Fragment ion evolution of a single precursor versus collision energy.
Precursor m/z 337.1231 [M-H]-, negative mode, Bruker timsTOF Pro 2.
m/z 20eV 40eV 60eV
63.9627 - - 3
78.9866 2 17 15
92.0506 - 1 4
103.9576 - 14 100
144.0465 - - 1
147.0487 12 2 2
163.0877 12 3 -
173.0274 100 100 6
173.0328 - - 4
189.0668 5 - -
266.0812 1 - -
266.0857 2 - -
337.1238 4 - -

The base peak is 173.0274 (C7H9O3S-) when the collision energy is low and 103.9576 (C2O3S-) when it is high.
1. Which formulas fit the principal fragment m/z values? 173.0274 C7H9O3S-; 163.0877 C9H11N2O-; 147.0487 C6H11O2S-; 103.9576 C2O3S-; 78.9866 CH3O2S-
2. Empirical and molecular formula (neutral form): C16H22N2O4S
3. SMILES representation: NC(=O)CCN(C(=O)CS(=O)(=O)C1CCCC1)c1ccccc1
